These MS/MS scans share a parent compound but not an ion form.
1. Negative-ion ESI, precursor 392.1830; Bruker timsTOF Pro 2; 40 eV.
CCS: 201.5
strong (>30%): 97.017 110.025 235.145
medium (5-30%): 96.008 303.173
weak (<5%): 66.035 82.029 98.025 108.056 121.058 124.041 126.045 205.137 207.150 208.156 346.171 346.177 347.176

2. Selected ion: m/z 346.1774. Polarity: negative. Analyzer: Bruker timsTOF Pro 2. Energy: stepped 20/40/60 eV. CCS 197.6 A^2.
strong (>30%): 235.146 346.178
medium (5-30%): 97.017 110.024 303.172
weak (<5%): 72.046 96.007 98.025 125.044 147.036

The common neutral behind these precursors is 347.1848 from 392.1830 as [M+HCOO]-; 347.1847 from 346.1774 as [M-H]-.
Question: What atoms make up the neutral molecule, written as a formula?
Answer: C18H25N3O4
Question: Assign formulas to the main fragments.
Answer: from the [M+HCOO]- precursor, 303.173 C17H23N2O3-, 235.145 C13H19N2O2-, 207.150 C12H19N2O-, 110.025 C5H4NO2-, 97.017 C4H3NO2-
Question: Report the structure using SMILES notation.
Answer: NC(=O)c1ccc(C(=O)NCC2(O)CN(CC3CCC4CC4C3)C2)o1
